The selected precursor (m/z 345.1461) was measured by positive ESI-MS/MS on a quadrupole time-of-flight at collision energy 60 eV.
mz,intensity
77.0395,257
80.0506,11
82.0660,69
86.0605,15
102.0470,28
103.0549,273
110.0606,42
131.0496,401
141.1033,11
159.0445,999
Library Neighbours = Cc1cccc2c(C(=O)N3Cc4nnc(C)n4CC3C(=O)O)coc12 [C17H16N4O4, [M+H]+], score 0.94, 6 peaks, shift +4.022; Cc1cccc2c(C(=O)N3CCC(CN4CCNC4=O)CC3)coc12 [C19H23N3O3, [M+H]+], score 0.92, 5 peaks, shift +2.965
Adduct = [M+H]+
Candidate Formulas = C16H25O6P (-0.1 ppm), C15H21FN2O6 (+1.3 ppm), C18H20N2O5 (+4.7 ppm), C14H22FN4O3P (-7.4 ppm), C13H29O6PS (-9.9 ppm); 71 CHNOPSFCl formulas within 10 ppm
Formula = C18H20N2O5
Fragments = 159.0445 C10H7O2+; 131.0496 C9H7O+; 110.0606 C6H8NO+; 103.0549 C8H7+; 82.0660 C5H8N+; 77.0395 C6H5+
Rdbe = 10
Groups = carboxylic acid; amide; benzene ring; piperidine; furan
Smiles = O=C(c1coc2c(C)cccc12)N1CC(C(=O)NC)CCC1C(=O)O
